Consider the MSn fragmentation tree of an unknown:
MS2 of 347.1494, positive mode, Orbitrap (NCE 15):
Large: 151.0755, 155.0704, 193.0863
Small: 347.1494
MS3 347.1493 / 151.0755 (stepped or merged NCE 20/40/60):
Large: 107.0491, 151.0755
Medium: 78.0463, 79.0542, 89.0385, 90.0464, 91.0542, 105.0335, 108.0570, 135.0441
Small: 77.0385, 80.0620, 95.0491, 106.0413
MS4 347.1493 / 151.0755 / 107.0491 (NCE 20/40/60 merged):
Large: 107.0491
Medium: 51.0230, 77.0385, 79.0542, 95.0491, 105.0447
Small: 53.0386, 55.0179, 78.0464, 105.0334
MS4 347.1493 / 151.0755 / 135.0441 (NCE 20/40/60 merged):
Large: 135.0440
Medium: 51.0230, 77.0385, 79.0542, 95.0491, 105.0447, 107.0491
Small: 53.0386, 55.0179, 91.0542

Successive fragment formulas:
C19H23O6+, minus C10H12O4 gives C9H11O2+, minus C2H4O gives C7H7O+
C19H23O6+, minus C10H12O4 gives C9H11O2+, minus CH4 gives C8H7O2+
Selected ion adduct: [M+H]+
Elemental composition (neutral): C19H22O6
Translate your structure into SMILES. COc1cc(O)c(C(=O)CCc2ccc(OC)c(OC)c2)c(OC)c1
Exam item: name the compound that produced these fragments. 3-(3,4-dimethoxyphenyl)-1-(2-hydroxy-4,6-dimethoxyphenyl)propan-1-one
From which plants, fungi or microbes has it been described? Garcinia nervosa
